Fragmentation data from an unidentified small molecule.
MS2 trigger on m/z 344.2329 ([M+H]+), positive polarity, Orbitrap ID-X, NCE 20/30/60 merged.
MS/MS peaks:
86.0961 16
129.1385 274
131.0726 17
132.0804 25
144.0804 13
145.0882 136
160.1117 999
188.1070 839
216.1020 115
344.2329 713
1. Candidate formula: C20H29N3O2
2. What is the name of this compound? 3,3,5-TRIMETHYL-1-[2-OXO-2-(4-PROPYLPIPERAZIN-1-YL)ETHYL]-2,3-DIHYDRO-1H-INDOL-2-ONE
3. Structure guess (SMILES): CCCN1CCN(C(=O)CN2C(=O)C(C)(C)c3cc(C)ccc32)CC1
